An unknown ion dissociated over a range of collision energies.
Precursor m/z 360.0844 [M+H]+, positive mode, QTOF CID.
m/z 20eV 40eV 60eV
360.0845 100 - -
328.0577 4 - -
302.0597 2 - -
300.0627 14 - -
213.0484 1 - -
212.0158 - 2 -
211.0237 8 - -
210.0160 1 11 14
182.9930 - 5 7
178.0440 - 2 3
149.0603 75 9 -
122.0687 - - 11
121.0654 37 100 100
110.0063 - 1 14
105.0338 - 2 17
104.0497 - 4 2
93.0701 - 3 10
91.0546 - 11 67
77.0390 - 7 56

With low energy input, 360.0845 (C17H18N3O2S2+) is the prominent product ion; with high energy input, 121.0654 (C8H9O+) is.
fragments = 300.0627 C15H14N3S2+, 210.0160 C8H8N3S2+, 149.0603 C9H9O2+, 121.0654 C8H9O+, 105.0338 C7H5O+, 93.0701 C7H9+, 91.0546 C7H7+, 77.0390 C6H5+
formula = C17H17N3O2S2
smiles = CCn1c(SC(C(=O)OC)c2ccccc2)nnc1-c1cccs1
